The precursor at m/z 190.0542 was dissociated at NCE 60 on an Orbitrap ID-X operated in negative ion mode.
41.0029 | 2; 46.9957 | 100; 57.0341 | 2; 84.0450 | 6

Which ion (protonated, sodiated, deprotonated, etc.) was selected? [M-H]-. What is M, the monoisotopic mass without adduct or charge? 191.0616. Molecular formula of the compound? C7H13NO3S. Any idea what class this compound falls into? Amino acids, peptides, and analogues. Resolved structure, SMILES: CSCCC(NC(C)=O)C(=O)O. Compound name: N-Acetyl-L-methionine.
